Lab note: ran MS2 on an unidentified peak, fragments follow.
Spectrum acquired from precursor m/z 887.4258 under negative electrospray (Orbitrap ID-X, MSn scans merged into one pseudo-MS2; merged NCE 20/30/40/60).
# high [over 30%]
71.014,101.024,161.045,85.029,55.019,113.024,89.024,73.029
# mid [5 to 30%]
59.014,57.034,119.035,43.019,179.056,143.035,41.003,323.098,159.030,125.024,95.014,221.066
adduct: [M+HCOO]-
formula: C42H66O17
name: Echujin
smiles: COC1CC(OC2CCC3(C)C(CCC4C3CCC3(C)C(C5=CC(=O)OC5)CCC43O)C2)OC(C)C1OC1OC(COC2OC(CO)C(O)C(O)C2O)C(O)C(O)C1O
